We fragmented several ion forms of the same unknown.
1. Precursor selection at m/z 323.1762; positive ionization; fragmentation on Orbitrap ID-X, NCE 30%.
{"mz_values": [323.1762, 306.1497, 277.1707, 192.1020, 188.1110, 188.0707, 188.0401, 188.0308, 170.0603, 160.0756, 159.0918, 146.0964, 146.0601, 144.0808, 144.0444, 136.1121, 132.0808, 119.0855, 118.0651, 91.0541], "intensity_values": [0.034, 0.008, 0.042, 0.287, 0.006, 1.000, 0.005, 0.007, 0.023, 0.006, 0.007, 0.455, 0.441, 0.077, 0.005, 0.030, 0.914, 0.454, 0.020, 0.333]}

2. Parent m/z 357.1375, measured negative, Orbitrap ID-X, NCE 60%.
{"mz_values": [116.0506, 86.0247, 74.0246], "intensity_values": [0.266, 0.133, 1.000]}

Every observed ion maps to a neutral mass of 322.1689 from 323.1762 as [M+H]+; 322.1681 from 357.1375 as [M+Cl]-.
1. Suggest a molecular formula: C20H22N2O2
2. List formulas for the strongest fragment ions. from the [M+H]+ precursor, 188.0707 C11H10NO2+, 146.0964 C10H12N+, 146.0601 C9H8NO+, 132.0808 C9H10N+, 119.0855 C9H11+
3. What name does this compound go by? N-(2-phenylpropyl)tryptophan
4. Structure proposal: CC(CNC(Cc1c[nH]c2ccccc12)C(=O)O)c1ccccc1
